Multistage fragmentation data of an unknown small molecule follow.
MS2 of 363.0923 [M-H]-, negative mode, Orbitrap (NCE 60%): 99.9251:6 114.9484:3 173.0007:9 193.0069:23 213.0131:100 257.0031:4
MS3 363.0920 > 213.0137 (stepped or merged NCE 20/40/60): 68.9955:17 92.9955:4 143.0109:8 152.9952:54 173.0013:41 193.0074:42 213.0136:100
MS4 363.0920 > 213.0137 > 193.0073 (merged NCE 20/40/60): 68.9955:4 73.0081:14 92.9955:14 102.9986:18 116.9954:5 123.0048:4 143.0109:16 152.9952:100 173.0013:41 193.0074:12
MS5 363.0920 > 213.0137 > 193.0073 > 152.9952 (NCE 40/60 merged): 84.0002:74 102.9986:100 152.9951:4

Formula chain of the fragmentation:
C16H13F6N2O- -(C8H10N2O)-> C8H3F6- -(FH)-> C8H2F5-
1. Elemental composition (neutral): C16H14F6N2O
2. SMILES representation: O=C(NCCCn1cccc1)c1cc(C(F)(F)F)cc(C(F)(F)F)c1
